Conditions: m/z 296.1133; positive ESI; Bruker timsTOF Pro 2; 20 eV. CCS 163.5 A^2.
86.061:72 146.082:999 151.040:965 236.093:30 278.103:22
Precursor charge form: [M+H]+. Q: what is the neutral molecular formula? C14H17NO6. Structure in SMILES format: COc1ccc(O)c(C(=O)N2CCOCC2CC(=O)O)c1.
